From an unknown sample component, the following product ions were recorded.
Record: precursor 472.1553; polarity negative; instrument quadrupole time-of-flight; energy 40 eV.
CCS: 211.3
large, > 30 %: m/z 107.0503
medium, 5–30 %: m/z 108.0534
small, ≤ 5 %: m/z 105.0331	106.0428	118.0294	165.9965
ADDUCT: [M+HCOO]-
NEUTRAL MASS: 427.1566
PRECURSOR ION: C23H26N3O6S-
FRAGMENTS: 107.0503 C7H7O-
FORMULA: C22H25N3O4S
RDBE: 12
GROUPS: amide, nitrile, sulfonamide, benzene ring, piperidine
NAME: 1-(4-cyanobenzenesulfonyl)-N-[2-(4-methylphenoxy)ethyl]piperidine-4-carboxamide
SMILES: Cc1ccc(OCCNC(=O)C2CCN(S(=O)(=O)c3ccc(C#N)cc3)CC2)cc1
